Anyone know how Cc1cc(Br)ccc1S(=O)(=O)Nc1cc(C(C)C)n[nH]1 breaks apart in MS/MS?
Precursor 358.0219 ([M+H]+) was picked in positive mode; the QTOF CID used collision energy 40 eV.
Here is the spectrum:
- Small peaks: 83.0605, 94.0655, 110.0189, 168.9650, 171.0788, 292.0445
- Mid-size peaks: 80.0494, 81.0575, 198.1027, 213.1263, 249.9984
- Big peaks: 110.0717, 124.0875, 125.0951
CCS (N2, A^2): 177.0
